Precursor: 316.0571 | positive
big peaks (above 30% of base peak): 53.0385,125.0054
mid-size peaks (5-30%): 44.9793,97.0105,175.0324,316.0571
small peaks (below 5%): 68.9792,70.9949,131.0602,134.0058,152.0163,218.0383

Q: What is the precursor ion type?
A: [M+H]+
Q: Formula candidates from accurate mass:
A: C8H14ClF4NO5 (+0.5 ppm), C15H13N3OS2 (-0.6 ppm), C20H7F2NO (+0.8 ppm), C14H9N3O6 (+2.2 ppm), C12H14NO7P (-3.1 ppm); 37 CHNOPSFCl formulas within 5 ppm
Q: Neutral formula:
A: C15H13N3OS2
Q: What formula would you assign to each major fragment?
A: 175.0324 C9H7N2S+; 125.0054 C6H5OS+; 97.0105 C5H5S+
Q: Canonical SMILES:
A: Cc1ccc(C(=O)NCc2nccnc2-c2ccsc2)s1
Q: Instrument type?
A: Orbitrap ID-X, MSn scans merged into one pseudo-MS2
Q: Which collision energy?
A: NCE 20/30/40/60 merged
